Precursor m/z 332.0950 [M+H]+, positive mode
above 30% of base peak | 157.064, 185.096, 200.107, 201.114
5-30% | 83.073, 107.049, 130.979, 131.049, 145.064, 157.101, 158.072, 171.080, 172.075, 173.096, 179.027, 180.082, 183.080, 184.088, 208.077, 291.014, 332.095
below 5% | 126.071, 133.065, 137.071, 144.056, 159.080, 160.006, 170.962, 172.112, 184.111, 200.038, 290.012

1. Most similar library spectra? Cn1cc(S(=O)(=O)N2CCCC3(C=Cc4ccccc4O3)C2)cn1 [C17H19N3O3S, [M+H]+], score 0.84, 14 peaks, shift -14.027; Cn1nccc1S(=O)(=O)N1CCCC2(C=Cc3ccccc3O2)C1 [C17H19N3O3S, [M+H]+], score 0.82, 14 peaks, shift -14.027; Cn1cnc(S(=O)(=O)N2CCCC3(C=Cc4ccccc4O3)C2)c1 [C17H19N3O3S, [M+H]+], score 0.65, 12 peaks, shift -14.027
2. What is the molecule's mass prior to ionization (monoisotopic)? 331.0878
3. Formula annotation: C17H17NO4S
4. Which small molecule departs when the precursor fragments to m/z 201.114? C4H3O3S
5. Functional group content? sulfonamide; benzene ring; piperidine; furan
6. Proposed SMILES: c1cccc2c1OC1(C=C2)CCCN(S(=O)(=O)c2ccoc2)C1
7. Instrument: Orbitrap ID-X
8. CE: NCE 30%
